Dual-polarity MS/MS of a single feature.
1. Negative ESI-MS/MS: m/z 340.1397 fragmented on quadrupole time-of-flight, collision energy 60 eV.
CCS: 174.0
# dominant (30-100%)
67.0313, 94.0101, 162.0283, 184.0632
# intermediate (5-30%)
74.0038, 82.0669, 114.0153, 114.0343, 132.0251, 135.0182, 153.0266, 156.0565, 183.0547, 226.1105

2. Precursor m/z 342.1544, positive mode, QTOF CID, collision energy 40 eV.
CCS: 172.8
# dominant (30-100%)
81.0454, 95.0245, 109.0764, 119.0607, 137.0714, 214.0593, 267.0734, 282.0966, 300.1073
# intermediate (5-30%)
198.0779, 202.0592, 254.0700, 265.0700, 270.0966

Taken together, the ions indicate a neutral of 341.1470 from 340.1397 as [M-H]-; 341.1471 from 342.1544 as [M+H]+.
{"formula": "C15H18F3N5O", "fragments": "from the [M-H]- precursor, 162.0283 C5H3F3N3-, 153.0266 C7H3F2N2-, 114.0153 C5H2F2N-, 74.0038 C5N-", "smiles": "c1cc(NC2CCOC2c2ccnn2C(C)C)nnc1C(F)(F)F"}
